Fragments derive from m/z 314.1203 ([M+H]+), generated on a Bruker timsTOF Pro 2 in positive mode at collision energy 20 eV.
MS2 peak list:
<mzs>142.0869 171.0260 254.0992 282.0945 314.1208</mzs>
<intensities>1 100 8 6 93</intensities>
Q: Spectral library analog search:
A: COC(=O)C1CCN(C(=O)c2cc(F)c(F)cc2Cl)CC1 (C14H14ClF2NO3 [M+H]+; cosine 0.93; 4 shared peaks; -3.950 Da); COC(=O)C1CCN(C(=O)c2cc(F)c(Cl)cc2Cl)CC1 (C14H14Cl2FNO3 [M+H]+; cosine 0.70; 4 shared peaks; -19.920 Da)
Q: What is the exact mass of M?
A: 313.1126
Q: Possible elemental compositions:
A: C10H23N3O4S2 (+0.1 ppm), C15H17F2NO4 (+1.5 ppm), C14H19NO7 (-10.0 ppm); 41 CHNOPSFCl formulas within 10 ppm
Q: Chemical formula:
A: C15H17F2NO4
Q: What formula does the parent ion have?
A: C15H18F2NO4+
Q: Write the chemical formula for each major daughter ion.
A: 282.0945 C14H14F2NO3+; 254.0992 C13H14F2NO2+; 171.0260 C8H5F2O2+
Q: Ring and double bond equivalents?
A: 7
Q: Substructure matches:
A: ester; amide; methoxy; benzene ring; piperidine
Q: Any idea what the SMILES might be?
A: COC(=O)C1CCN(C(=O)c2cccc(OC(F)F)c2)CC1
